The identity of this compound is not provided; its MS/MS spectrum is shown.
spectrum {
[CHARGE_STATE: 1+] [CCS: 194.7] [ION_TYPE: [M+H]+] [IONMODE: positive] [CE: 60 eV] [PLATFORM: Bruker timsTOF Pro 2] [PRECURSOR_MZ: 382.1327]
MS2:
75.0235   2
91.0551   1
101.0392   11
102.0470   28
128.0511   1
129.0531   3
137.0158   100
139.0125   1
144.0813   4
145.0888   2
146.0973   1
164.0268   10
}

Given [M+H]+, one obtains M = 382.1327 - 1.0073 = 381.1254 Da.
Taking C21H20ClN3O2 from the 114 candidates at 10 ppm (+2.7 ppm error, RDBE 13).
The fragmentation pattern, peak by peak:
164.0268 C9H7ClN+, loss of C12H14N2O2
144.0813 C10H10N+, loss of C11H11ClN2O2
102.0470 C8H6+, loss of C13H15ClN3O2
101.0392 C8H5+, loss of C13H16ClN3O2
Pretty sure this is NC(=O)C1(c2ccccc2)CCN(Cc2coc(-c3ccc(Cl)cc3)n2)C1 - formula checks out as C21H20ClN3O2.
